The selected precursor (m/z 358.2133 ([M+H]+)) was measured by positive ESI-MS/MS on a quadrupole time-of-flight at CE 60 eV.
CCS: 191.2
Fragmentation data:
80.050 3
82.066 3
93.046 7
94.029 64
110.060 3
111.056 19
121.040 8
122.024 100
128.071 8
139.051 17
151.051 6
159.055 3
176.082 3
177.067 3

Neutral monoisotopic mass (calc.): 357.2052. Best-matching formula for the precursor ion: C20H28N3O3+. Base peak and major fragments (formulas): 151.051 C7H7N2O2+, 139.051 C6H7N2O2+, 122.024 C6H4NO2+, 121.040 C6H5N2O+, 111.056 C5H7N2O+, 94.029 C5H4NO+, 93.046 C5H5N2+. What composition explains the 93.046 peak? C5H5N2+. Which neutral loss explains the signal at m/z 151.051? C13H21NO. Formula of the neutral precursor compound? C20H27N3O3. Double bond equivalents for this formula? 9. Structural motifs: amide, pyridine. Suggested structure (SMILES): O=C(NC1CN(C(=O)c2ccnc(OC3CCCCC3)c2)C1)C1CCC1.
